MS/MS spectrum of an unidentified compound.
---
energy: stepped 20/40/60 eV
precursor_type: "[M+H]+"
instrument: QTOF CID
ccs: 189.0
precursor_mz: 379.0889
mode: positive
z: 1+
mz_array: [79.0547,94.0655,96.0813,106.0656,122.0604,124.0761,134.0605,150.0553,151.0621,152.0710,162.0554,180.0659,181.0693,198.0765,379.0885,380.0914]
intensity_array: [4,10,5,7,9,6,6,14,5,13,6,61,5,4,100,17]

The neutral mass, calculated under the [M+H]+ assumption, is 379.0889 - 1.0073 = 378.0816 Da.
166 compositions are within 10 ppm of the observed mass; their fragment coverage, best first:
C21H12F2N2O3 +0.1 ppm, 90%
C15H14N4O8 +1.2 ppm, 90%
C18H19ClN2O3S +3.0 ppm, 90%
Both C18H19ClN2O3S and C15H14N4O8 account for the product ions equally. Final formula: C18H19ClN2O3S (+3.0 ppm, RDBE 10).
Subformula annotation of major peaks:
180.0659 C9H10NO3+, loss of C9H10ClNS
152.0710 C8H10NO2+, loss of C10H10ClNOS
150.0553 C8H8NO2+, loss of C10H12ClNOS
134.0605 C8H8NO+, loss of C10H12ClNO2S
122.0604 C7H8NO+, loss of C11H12ClNO2S
106.0656 C7H8N+, loss of C11H12ClNO3S
94.0655 C6H8N+, loss of C12H12ClNO3S
Which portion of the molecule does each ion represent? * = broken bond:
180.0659 *C(=O)c1coc(C2CCOCC2)n1
152.0710 *c1coc(C2CCOCC2)n1
150.0553 *c1coc(C2CCOCC2)n1
Final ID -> O=C(c1coc(C2CCOCC2)n1)N1CCCSc2ccc(Cl)cc21 | C18H19ClN2O3S
